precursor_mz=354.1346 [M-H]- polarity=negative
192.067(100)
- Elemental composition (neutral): C20H21NO5
- Can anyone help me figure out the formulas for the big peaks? 192.067 C10H10NO3-
- Please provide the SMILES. CC(CNC(=O)c1ccc2c(c1)OCCCO2)(C(=O)O)c1ccccc1
- Assigned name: 3-[(3,4-dihydro-2H-1,5-benzodioxepin-7-yl)formamido]-2-methyl-2-phenylpropanoic acid
- Instrument: Bruker timsTOF Pro 2
- Collision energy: 20 eV
- CCS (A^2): 191.5
